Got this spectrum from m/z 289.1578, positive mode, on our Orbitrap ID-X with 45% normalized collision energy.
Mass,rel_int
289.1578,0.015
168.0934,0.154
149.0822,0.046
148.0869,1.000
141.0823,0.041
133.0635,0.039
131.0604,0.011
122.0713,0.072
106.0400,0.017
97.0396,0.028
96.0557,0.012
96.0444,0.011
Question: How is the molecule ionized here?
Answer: [M+H]+
Question: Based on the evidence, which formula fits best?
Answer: C14H17FN6
Question: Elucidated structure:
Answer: CCc1ncnc(N2CCN(c3ncccn3)CC2)c1F
